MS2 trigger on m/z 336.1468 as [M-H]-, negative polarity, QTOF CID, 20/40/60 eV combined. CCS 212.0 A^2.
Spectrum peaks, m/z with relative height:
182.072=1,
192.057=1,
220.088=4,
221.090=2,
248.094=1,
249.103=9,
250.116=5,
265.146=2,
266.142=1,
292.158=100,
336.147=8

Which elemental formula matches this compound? C18H19N5O2
Putative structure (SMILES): CC(C)n1ncc2c(C(=O)O)cc(C=Cc3cc4n(n3)CCC4)nc21
